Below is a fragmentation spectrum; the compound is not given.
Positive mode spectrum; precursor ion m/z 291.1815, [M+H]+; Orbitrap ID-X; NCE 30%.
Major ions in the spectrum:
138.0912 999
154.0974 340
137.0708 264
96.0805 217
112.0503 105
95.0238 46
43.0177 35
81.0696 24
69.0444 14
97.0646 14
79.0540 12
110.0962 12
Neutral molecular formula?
C15H22N4O2
Structure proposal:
Cc1noc(C)c1C(C)(C)NC(=O)c1cnn(C(C)C)c1
